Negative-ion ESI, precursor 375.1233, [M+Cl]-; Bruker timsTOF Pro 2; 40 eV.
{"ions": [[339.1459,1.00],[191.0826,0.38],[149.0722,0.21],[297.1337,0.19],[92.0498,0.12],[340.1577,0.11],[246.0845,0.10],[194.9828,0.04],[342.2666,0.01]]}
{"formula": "C18H20N4O3", "neutral_losses": "ClH (hydrogen chloride) to 339.1459", "groups": "amide, benzene ring, pyridine", "smiles": "CC(=O)Nc1cc(NC(C)=O)cc(C(=O)NCCc2ccccn2)c1"}
